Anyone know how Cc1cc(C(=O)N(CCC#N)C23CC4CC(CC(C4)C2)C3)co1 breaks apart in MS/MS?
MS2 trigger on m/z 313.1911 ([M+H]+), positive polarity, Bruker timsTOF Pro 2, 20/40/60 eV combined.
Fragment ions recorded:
79.0544:50[C6H7+] 91.0546:24 93.0702:81[C7H9+] 107.0859:60[C8H11+] 135.1174:999[C10H15+] 313.1929:93[C19H25N2O2+]
